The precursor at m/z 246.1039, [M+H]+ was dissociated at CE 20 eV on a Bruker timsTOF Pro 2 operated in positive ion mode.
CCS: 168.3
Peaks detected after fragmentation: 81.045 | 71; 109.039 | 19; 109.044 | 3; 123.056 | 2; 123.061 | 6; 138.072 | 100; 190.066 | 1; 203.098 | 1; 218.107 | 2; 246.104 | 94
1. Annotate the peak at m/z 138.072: C8H9FN+
2. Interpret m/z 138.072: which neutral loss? C5H4N2O
3. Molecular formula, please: C13H12FN3O
4. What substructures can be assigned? amide, benzene ring, aryl fluoride
5. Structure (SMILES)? Cc1cc(CNC(=O)c2cnccn2)ccc1F
